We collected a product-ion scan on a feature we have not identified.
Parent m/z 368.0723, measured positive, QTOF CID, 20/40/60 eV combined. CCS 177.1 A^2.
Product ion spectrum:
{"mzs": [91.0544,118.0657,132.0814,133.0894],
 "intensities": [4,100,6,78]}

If [M+H]+ is correct, the neutral compound is 368.0723 - 1.0073 = 367.0650 Da.
Within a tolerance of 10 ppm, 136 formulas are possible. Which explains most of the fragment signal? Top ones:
C14H13N3O9 -0.4 ppm, 100%
C10H9F4N7O4 -0.5 ppm, 100%
C17H18ClNO4S +1.4 ppm, 100%
C20H15Cl2N3 +2.0 ppm, 100%
The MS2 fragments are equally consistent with C17H18ClNO4S and with C14H13N3O9; C17H18ClNO4S is the formula (+1.4 ppm, RDBE 9).
Observed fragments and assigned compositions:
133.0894 C9H11N+, loss of C8H8ClO4S
132.0814 C9H10N+, loss of C8H9ClO4S
118.0657 C8H8N+, loss of C9H11ClO4S
91.0544 C7H7+, loss of C10H12ClNO4S; benzyl/tropylium
Hence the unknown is COc1cc(S(=O)(=O)N2c3ccccc3CC2C)c(OC)cc1Cl, corresponding to C17H18ClNO4S.
